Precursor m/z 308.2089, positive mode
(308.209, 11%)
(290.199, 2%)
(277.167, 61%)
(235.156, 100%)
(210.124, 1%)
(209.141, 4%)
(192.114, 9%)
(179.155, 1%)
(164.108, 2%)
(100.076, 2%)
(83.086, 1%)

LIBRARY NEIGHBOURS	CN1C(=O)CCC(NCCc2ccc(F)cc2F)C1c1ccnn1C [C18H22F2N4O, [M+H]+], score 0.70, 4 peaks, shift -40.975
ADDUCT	[M+H]+
CANDIDATE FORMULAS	C15H25N5O2 (+2.6 ppm), C14H30ClN3O2 (-3.4 ppm), C10H26ClN9 (+5.4 ppm), C14H29NO6 (+7.0 ppm), C12H29N5O2S (-8.4 ppm); 9 CHNOPSFCl formulas within 10 ppm
FORMULA	C15H25N5O2
NAME	3-{[1-(cyclopentylmethyl)-5-methyl-1H-1,2,3-triazol-4-yl]formamido}-N-methylbutanamide
SMILES	CNC(=O)CC(C)NC(=O)c1nnn(CC2CCCC2)c1C
INSTRUMENT	Bruker timsTOF Pro 2
COLLISION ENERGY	20 eV
CCS	181.2
